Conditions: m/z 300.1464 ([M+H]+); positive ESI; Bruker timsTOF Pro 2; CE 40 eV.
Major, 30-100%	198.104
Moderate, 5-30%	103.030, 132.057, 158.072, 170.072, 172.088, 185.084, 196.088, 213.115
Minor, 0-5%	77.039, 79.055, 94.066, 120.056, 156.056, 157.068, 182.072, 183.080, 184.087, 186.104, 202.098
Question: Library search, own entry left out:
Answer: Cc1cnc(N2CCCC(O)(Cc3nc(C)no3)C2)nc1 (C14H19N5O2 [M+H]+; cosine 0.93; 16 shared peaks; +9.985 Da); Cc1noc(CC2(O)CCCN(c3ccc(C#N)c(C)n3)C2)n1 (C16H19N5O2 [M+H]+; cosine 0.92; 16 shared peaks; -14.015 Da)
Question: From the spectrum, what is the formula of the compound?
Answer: C15H17N5O2
Question: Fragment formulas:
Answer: 213.115 C12H13N4+, 198.104 C12H12N3+, 196.088 C12H10N3+, 172.088 C10H10N3+, 170.072 C10H8N3+, 158.072 C9H8N3+, 132.057 C7H6N3+, 103.030 C6H3N2+
Question: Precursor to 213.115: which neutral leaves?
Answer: C3H5NO2
Question: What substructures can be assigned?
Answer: alcohol, nitrile, pyridine, piperidine
Question: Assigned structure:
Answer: Cc1noc(CC2(O)CCCN(c3cccc(C#N)n3)C2)n1
